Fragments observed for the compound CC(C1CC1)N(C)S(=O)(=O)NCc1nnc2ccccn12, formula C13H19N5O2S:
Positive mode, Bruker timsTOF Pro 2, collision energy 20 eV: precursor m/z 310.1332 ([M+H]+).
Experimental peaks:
100.113; 13 <C6H14N+> / 147.067; 3 <C7H7N4+> / 211.029; 100 <C7H7N4O2S+> / 242.071; 7 <C8H12N5O2S+> / 310.134; 62 <C13H20N5O2S+>
